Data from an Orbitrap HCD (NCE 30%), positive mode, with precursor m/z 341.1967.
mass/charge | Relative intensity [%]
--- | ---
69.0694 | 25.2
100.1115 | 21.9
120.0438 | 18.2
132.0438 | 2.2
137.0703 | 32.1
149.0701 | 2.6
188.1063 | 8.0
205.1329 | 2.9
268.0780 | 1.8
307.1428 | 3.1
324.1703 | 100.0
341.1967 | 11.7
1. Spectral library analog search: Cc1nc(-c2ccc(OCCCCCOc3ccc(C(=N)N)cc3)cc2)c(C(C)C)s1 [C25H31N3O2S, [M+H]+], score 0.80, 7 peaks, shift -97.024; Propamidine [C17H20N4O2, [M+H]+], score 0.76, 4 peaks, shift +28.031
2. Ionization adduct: [M+H]+
3. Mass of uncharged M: 340.1899
4. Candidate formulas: C19H24N4O2 (-1.5 ppm), C12H21FN10O (+3.1 ppm), C16H33FO2S2 (-3.5 ppm); 20 CHNOPSFCl formulas within 5 ppm
5. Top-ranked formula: C19H24N4O2
6. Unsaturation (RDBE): 10
7. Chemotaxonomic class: Benzenoids / Phenol ethers
8. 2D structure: N=C(N)c1ccc(OCCCCCOc2ccc(C(=N)N)cc2)cc1
9. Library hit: pentamidine
